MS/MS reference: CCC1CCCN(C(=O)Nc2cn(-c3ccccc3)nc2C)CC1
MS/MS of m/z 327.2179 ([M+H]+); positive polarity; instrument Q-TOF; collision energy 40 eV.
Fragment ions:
200.0826:100[C11H10N3O+] 183.0563:4[C11H7N2O+] 182.0720:4[C11H8N3+] 172.0881:7[C10H10N3+] 157.0769:21[C10H9N2+] 145.0769:3[C9H9N2+] 131.0628:4 130.0658:8 128.1442:9[C8H18N+] 98.0969:2[C6H12N+] 97.0401:3[C4H5N2O+] 93.0576:2[C6H7N+]
